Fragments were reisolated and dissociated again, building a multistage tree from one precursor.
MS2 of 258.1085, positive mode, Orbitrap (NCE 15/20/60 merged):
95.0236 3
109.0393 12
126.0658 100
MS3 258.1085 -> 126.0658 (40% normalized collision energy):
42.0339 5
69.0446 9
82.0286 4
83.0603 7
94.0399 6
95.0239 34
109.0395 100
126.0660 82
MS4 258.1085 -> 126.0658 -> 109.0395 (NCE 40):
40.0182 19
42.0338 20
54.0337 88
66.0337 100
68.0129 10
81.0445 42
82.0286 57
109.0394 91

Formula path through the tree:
C10H16N3O5+ -(C5H8O4)-> C5H8N3O+ -(H3N)-> C5H5N2O+
1. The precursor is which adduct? [M+H]+
2. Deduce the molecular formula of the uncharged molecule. C10H15N3O5
3. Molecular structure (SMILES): Cn1c(=N)ccn(C2OC(CO)C(O)C2O)c1=O
4. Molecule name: 3-Methylcytidine
